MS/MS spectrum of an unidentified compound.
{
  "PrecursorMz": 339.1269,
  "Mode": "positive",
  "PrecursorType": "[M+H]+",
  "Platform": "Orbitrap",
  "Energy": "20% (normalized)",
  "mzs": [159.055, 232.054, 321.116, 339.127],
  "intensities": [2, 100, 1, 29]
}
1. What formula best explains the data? C18H18N4OS
2. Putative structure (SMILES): Cc1ccc(NC(=O)CSc2nnc(-c3ccccc3)n2C)cc1
